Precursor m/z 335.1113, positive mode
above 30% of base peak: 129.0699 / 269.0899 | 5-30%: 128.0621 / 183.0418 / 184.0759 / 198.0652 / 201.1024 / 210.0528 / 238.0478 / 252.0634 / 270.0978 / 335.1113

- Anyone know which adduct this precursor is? [M+H]+
- Monoisotopic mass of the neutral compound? 334.1041
- Predicted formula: C16H13F3N4O
- Annotate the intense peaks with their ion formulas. 270.0978 C13H13F3N2O+, 269.0899 C13H12F3N2O+, 252.0634 C13H9F3NO+, 201.1024 C12H13N2O+, 184.0759 C12H10NO+
- Structure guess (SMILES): Cc1nn(C)c2c1C(c1ccc(C(F)(F)F)cc1)C(C#N)=C(N)O2
- Best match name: BQU57
- Instrument: Orbitrap ID-X, MSn scans merged into one pseudo-MS2
- Collision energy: NCE 20/30/40/60 merged
